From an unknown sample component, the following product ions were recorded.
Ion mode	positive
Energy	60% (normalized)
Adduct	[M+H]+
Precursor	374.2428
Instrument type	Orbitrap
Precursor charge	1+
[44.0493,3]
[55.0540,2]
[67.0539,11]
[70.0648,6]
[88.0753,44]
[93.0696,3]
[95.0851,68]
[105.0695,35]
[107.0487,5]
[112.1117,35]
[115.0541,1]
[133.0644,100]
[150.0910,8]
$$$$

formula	C21H31N3O3
smiles	O=C(NCC1(N2CCOCC2)CCCCC1)NC1COc2ccccc2C1
